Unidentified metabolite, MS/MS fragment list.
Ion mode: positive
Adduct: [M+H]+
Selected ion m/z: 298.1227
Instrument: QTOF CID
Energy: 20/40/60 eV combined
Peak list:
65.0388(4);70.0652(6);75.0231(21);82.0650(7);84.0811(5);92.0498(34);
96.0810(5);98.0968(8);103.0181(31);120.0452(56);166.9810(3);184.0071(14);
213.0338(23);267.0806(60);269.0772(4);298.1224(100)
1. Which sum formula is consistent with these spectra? C13H19N3O3S
2. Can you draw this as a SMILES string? CNCC1CCCN1S(=O)(=O)c1cccc(C(N)=O)c1
